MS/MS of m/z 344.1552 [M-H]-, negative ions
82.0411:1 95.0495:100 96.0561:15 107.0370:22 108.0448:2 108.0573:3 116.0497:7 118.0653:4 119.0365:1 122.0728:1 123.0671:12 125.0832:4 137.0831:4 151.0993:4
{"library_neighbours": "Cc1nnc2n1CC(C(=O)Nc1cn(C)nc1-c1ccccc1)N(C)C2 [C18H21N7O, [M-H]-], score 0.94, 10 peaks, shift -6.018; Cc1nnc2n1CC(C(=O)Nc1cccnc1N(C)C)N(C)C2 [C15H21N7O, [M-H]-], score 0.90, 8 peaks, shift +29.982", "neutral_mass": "345.1623", "formula": "C17H23N5OS", "fragments": "123.0671 C5H7N4-; 116.0497 C8H6N-; 107.0370 C4H3N4-", "smiles": "CSCCc1ccccc1NC(=O)C1Cn2c(C)nnc2CN1C", "instrument": "Bruker timsTOF Pro 2", "collision_energy": "60 eV", "ccs": "183.7"}
